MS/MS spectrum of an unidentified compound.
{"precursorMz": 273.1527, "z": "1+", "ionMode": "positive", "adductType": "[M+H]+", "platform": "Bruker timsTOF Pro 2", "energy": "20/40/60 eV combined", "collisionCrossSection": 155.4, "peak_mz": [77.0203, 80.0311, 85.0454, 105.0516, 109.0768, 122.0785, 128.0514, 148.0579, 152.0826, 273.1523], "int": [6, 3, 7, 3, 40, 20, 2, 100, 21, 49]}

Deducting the [M+H]+ adduct from the precursor gives 273.1527 - 1.0073 = 272.1454 Da.
Candidate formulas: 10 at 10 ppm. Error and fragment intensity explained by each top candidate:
C14H22ClFN2 -0.5 ppm, 23%
C12H18F2N4O +2.0 ppm, 100%
C15H17FN4 +6.2 ppm, 23%
For C12H18F2N4O, m/z 148.0579 corresponds to C6H8F2NO+; C15H17FN4 offers no such fragment.
Top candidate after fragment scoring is C12H18F2N4O at +2.0 ppm with RDBE 5.
The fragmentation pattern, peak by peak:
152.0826 C7H10N3O+, loss of C5H9F2N
148.0579 C6H8F2NO+, loss of C6H11N3
122.0785 C5H10F2N+, loss of C7H9N3O
105.0516 C5H7F2+, loss of C7H12N4O
85.0454 C5H6F+, loss of C7H13FN4O
80.0311 C2H4F2N+, loss of C10H15N3O
77.0203 C3H3F2+, loss of C9H16N4O
Fragment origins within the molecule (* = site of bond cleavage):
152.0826 *C(=O)NCCc1cnn(C)c1
148.0579 *C(=O)N1CCCC1C(F)F
122.0785 *N1CCCC1C(F)F
105.0516 *CCCC(*)C(F)F
Taken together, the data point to Cn1cc(CCNC(=O)N2CCCC2C(F)F)cn1 (C12H18F2N4O).
